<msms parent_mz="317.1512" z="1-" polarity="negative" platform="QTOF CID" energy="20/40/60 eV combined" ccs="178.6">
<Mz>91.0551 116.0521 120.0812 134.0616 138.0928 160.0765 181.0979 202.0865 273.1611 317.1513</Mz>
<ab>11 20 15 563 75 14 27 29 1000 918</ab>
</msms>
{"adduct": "[M-H]-", "neutral_mass": "318.1580", "precursor_ion": "C17H21N2O4-", "fragments": "273.1611 C16H21N2O2-, 138.0928 C8H12NO-, 134.0616 C8H8NO-", "neutral_losses": "CO2 (carbon dioxide) to 273.1611", "formula": "C17H22N2O4", "rdbe": "8", "groups": "carboxylic acid, amide, lactam, benzene ring", "smiles": "C(C)(C)C(C(=O)O)N1CCC(NC(=O)c2ccccc2C)C1=O"}
